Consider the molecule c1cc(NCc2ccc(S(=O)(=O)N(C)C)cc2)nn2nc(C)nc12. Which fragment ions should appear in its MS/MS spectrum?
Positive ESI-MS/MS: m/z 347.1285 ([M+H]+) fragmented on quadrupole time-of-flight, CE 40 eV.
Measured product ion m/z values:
{"peaks": [[89.039,5],[131.073,5],[134.097,3],[135.067,9],[142.065,3],[149.070,5],[160.062,3],[169.076,4],[238.109,28],[239.117,100],[347.129,4]]}
Collision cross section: 190.5
